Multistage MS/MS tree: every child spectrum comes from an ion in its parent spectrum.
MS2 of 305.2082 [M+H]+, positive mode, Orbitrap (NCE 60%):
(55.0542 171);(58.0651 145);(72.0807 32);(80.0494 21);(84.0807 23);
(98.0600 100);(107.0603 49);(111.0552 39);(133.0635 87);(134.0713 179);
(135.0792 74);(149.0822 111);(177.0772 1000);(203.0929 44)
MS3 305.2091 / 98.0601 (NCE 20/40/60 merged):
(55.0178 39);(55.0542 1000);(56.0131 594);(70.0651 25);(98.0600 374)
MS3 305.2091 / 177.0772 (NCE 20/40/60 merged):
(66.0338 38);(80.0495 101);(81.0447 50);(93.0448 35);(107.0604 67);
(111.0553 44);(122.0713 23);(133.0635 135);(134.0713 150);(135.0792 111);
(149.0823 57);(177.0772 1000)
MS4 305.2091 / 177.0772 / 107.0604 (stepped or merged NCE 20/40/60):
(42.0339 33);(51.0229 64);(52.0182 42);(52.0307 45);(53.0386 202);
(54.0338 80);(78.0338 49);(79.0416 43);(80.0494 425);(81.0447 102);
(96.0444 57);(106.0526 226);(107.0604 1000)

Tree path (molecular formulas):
C15H25N6O+, minus C10H17N5 gives C5H8NO+
C15H25N6O+, minus C7H16N2 gives C8H9N4O+, minus C2H2N2O gives C6H7N2+
Question: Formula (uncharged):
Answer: C15H24N6O
Question: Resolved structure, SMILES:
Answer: N1(C)CCN(c2nccc(CNC(=O)N3CCCC3)n2)CC1
